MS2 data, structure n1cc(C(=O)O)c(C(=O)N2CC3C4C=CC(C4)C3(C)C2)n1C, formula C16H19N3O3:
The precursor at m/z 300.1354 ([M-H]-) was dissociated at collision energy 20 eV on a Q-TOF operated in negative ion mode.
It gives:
BIG PEAKS: 190.0980; 300.1358 | MID-SIZE PEAKS: 81.0463; 256.1453 | SMALL PEAKS: 124.0510; 174.0924
CCS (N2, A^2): 173.4
